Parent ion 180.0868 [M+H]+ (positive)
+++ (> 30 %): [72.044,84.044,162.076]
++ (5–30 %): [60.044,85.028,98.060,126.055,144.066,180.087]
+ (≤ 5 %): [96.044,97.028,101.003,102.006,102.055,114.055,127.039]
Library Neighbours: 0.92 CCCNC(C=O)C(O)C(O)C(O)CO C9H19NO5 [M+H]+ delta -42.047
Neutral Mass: 179.0794
Candidate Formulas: C6H13NO5 (+0.8 ppm), C7H17NS2 (-4.0 ppm)
Formula: C6H13NO5
Fragments: 162.076 C6H12NO4+; 144.066 C6H10NO3+; 126.055 C6H8NO2+; 98.060 C5H8NO+; 85.028 C4H5O2+; 84.044 C4H6NO+; 72.044 C3H6NO+; 60.044 C2H6NO+
Neutral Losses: H2O (water) to 162.076, H4O2 (two waters) to 144.066
Name: 2-Amino-2-Deoxy-D-Glucopyranose
Smiles: NC1C(O)OC(CO)C(O)C1O
Reported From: Escherichia coli
Instrument: Orbitrap ID-X
Collision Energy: NCE 15
